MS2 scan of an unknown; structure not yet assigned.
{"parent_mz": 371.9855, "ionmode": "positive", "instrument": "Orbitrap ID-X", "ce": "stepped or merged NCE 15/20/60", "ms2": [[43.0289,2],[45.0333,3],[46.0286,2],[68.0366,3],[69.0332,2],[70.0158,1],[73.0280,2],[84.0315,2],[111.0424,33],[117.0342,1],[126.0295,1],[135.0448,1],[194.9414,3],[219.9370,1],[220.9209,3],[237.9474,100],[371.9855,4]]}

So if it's [M+H]+, the molecule itself is 371.9855 - 1.0073 = 370.9782 Da.
Allowing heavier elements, C9H11FIN3O4 fits at +1.1 ppm (RDBE 5).
The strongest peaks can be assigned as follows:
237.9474 C4H5IN3O+, loss of C5H7FO3
111.0424 C4H5N3O+, loss of C5H7FIO3
Cleavage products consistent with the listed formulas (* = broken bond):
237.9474 *n1cc(I)c(N)nc1=O
111.0424 *c1cn(*)c(=O)nc1N
Class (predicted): Nucleosides, nucleotides, and analogues > Pyrimidine nucleosides > Pyrimidine 2-deoxyribonucleosides
Hit: Fiacitabine, C9H11FIN3O4, Nc1nc(=O)n(C2OC(CO)C(O)C2F)cc1I
Because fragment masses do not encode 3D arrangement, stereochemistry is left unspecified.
